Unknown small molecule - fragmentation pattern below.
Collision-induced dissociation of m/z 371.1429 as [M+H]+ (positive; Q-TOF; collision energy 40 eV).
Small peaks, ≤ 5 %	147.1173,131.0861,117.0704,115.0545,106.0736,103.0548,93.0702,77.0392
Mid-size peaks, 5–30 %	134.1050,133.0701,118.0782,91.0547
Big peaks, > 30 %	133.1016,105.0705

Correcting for [M+H]+, the parent compound comes out at 371.1429 - 1.0073 = 370.1356 Da.
Formula: C20H22N2O3S, +1.4 ppm, RDBE 11 (one of 104 candidates at 10 ppm).
Given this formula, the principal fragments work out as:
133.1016 C10H13+, loss of C10H10N2O3S
131.0861 C10H11+, loss of C10H12N2O3S
118.0782 C9H10+, loss of C11H13N2O3S
117.0704 C9H9+, loss of C11H14N2O3S
105.0705 C8H9+, loss of C12H14N2O3S
91.0547 C7H7+, loss of C13H16N2O3S; benzyl/tropylium
Hence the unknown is Cc1ccc(-c2noc(CS(=O)(=O)Cc3ccc(C(C)C)cc3)n2)cc1, corresponding to C20H22N2O3S.
